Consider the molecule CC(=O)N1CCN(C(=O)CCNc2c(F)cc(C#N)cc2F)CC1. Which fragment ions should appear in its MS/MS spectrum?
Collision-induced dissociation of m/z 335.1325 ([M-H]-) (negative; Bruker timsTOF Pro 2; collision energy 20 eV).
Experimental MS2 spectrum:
# high (over 30%)
127.088 / 153.027 / 169.098 / 335.132
# low (up to 5%)
165.026
CCS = 176.4
